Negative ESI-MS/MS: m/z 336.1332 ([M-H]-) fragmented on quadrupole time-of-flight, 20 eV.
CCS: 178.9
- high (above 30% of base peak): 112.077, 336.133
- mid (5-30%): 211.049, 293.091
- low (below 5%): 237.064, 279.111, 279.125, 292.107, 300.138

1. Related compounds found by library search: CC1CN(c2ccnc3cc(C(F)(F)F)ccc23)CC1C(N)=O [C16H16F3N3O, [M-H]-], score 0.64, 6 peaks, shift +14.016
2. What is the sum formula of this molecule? C17H18F3N3O
3. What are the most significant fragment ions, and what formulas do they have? 293.091 C15H12F3N2O-; 292.107 C15H13F3N3-; 237.064 C12H8F3N2-; 211.049 C10H6F3N2-; 112.077 C6H10NO-
4. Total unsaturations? 9
5. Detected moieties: amide; benzene ring; pyridine; pyrrolidine; trifluoromethyl
6. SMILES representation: C1(C)(C(=O)NC)CCN(c2ccnc3cc(C(F)(F)F)ccc23)C1
7. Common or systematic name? N,3-dimethyl-1-[7-(trifluoromethyl)quinolin-4-yl]pyrrolidine-3-carboxamide
